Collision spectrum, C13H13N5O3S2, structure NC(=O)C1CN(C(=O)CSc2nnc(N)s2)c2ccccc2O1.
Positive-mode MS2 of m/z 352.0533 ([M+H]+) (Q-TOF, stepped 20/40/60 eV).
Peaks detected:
173.9799 100 C4H4N3OS2+
98.0356 34
352.0537 9 C13H14N5O3S2+
70.0410 3
CCS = 173.2
